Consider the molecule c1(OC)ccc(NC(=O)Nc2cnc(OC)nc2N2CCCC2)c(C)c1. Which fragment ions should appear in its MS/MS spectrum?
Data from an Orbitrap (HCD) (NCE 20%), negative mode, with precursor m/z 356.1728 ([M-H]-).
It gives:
MAJOR (over 30%): 44.9976 121.0527 136.0761 [C8H10NO-] 193.1088 [C9H13N4O-]
MODERATE (5 to 30%): 178.0854 [C8H10N4O-]
